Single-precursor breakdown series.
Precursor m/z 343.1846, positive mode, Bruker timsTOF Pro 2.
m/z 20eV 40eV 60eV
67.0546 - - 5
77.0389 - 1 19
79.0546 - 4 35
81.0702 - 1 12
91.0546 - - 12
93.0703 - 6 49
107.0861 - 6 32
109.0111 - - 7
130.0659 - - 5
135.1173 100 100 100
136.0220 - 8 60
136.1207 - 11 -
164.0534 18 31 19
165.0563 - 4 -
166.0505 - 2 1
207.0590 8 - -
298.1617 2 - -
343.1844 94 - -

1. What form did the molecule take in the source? [M+H]+
2. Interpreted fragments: 164.0534 C9H10NS+; 136.0220 C7H6NS+; 135.1173 C10H15+; 107.0861 C8H11+; 93.0703 C7H9+; 81.0702 C6H9+; 79.0546 C6H7+; 77.0389 C6H5+
3. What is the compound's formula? C20H26N2OS
4. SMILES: O=C(CN1CCSc2ccccc21)NC12CC3CC(CC(C3)C1)C2
